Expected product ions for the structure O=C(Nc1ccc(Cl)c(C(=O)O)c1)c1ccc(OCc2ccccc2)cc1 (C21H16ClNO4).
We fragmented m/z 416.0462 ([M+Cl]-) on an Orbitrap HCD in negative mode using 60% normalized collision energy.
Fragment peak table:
mz,intensity,formula
209.0473,100,C13H7NO2-
208.0394,37,C13H6NO2-
181.0527,31,
245.0229,16,
182.0364,14,
300.1039,12,C20H14NO2-
244.0157,12,
